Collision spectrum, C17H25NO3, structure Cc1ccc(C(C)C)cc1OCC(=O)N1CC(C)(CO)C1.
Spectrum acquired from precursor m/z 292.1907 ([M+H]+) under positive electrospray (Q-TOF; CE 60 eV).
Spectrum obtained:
W, up to 5%: 80.051 [C5H6N+] / 81.033 [C5H5O+] / 84.081 [C5H10N+] / 114.091 [C6H12NO+]
M, 5 to 30%: 71.036 [C3H5NO+] / 79.055 [C6H7+] / 82.065 [C5H8N+] / 103.055 [C8H7+] / 107.050 [C7H7O+] / 107.086 [C8H11+] / 112.076 [C6H10NO+] / 133.102 [C10H13+] / 135.081 [C9H11O+]
S, over 30%: 77.039 [C6H5+] / 91.055 [C7H7+] / 93.070 [C7H9+] / 105.070 [C8H9+] / 115.055 [C9H7+] / 117.070 [C9H9+] / 121.065 [C8H9O+]
CCS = 178.7
